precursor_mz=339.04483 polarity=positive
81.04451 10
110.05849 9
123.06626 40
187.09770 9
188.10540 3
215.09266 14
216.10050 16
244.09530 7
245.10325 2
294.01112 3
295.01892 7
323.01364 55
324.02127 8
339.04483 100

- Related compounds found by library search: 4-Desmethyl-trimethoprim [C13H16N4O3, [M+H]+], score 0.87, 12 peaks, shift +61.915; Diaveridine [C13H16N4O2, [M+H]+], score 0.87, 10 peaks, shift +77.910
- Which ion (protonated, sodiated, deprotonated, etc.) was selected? [M+H]+
- Formula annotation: C13H15BrN4O2
- Molecular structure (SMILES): COc1cc(Cc2cnc(N)nc2N)cc(Br)c1OC
- MS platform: Orbitrap ID-X
- Collision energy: stepped or merged NCE 20/45/60
